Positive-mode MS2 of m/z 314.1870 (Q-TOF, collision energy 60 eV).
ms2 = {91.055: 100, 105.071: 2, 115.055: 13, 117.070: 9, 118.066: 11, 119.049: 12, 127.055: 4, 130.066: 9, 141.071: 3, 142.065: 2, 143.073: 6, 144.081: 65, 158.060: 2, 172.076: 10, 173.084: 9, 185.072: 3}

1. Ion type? [M+H]+
2. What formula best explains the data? C18H23N3O2
3. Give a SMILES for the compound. c1(-c2cc(CN(CC(N)=O)C3CCCC3)on2)ccc(C)cc1
